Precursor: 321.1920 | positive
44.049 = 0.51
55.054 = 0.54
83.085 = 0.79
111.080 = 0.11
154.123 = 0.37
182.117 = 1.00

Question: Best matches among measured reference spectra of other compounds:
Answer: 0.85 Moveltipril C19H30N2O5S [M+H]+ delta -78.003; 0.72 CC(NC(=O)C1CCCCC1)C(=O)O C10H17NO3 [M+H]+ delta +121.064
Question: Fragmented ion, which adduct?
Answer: [M+H]+
Question: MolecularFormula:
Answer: C16H24N4O3
Question: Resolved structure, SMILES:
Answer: CC(NC(=O)C1CCCCC1)C(=O)NCc1nc(C2CC2)no1
Question: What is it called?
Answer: 2-(cyclohexylformamido)-N-[(3-cyclopropyl-1,2,4-oxadiazol-5-yl)methyl]propanamide
Question: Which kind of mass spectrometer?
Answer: Orbitrap ID-X, MSn scans merged into one pseudo-MS2
Question: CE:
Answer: NCE 15/20/40/60 merged
